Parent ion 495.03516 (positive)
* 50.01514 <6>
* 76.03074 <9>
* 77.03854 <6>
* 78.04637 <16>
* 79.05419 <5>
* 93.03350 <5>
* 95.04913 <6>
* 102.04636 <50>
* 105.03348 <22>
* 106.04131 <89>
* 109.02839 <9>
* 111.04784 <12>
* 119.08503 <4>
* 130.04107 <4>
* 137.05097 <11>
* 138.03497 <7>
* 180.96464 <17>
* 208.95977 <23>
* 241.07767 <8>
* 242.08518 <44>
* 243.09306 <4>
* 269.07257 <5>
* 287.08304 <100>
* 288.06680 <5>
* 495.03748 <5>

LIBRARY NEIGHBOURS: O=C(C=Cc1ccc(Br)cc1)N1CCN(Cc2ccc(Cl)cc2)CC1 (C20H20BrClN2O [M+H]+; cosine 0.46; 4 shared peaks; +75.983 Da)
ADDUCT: [M+H]+
NEUTRAL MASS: 494.0277
FORMULA: C24H16BrFN2O4
DIAGNOSTIC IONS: 77.03854 = phenyl
SMILES: O=C(O)Cc1ccc2oc(-c3ccc(NC(=O)C=Cc4ccc(Br)cc4)c(F)c3)nc2c1
INSTRUMENT: Orbitrap ID-X, MSn scans merged into one pseudo-MS2
COLLISION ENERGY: NCE 20/40/45/60 merged
